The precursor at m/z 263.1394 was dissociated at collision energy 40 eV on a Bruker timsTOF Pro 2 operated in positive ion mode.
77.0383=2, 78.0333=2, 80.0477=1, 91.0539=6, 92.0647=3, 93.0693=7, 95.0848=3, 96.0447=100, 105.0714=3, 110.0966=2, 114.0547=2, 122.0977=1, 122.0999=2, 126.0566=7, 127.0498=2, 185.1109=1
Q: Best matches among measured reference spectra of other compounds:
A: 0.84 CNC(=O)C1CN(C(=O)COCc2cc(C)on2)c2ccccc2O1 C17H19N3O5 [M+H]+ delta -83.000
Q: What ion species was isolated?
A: [M+H-NH3]+
Q: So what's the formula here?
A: C14H21N3O3
Q: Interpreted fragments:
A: 126.0566 C6H8NO2+, 96.0447 C5H6NO+, 95.0848 C7H11+, 93.0693 C7H9+, 91.0539 C7H7+
Q: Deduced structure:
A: Cc1cc(COCC(=O)NC2CC(N)C23CCC3)no1
